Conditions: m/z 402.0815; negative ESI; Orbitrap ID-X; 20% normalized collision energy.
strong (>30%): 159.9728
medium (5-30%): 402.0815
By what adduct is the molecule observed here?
[M-H]-
Formula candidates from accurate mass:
C17H23Cl2N3O2S (-0.1 ppm), C11H22Cl2F3N3O5 (-0.2 ppm), C11H17F3N5O6P (+4.8 ppm); 95 CHNOPSFCl formulas within 5 ppm
Anyone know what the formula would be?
C17H23Cl2N3O2S
Precursor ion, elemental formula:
C17H22Cl2N3O2S-
Product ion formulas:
159.9728 C6H4Cl2N-
In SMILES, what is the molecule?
C1COCCN1C1(CNC(=O)Nc2ccc(Cl)c(Cl)c2)CCSCC1
